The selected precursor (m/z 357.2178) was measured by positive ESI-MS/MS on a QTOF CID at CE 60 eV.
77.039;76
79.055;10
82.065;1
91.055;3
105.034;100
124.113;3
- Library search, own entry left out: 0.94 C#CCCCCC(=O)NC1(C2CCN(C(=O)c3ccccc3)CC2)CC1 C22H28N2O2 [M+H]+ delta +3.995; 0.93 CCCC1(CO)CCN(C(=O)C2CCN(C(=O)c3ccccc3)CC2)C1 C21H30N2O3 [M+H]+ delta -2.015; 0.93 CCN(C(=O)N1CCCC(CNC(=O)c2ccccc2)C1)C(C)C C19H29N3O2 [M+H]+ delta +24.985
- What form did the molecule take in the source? [M+H]+
- Candidate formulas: C13H30ClFN6O2 (+0.7 ppm), C15H34Cl2N4O (-1.2 ppm), C21H28N2O3 (+1.5 ppm), C14H25FN8O2 (+5.8 ppm), C16H34FO5P (-6.4 ppm); 42 CHNOPSFCl formulas within 10 ppm
- Best-fit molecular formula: C21H28N2O3
- What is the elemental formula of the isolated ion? C21H29N2O3+
- Key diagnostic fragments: 105.034 = benzoyl, 77.039 = phenyl
- Tentative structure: N1(C(=O)C2CCN(C(=O)c3ccccc3)CC2)CCC(O)C12CCCC2
- Structure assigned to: 1-(1-benzoylpiperidine-4-carbonyl)-1-azaspiro[4.4]nonan-4-ol
